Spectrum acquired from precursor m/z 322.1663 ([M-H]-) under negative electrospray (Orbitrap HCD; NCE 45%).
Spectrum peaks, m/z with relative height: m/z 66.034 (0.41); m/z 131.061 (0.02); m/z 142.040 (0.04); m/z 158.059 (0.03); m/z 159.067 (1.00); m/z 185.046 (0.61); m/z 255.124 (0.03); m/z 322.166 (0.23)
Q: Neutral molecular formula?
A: C18H21N5O
Q: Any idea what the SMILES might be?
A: CC(C)CC(C(=O)Nc1cccc(-c2ncn[nH]2)c1)n1cccc1
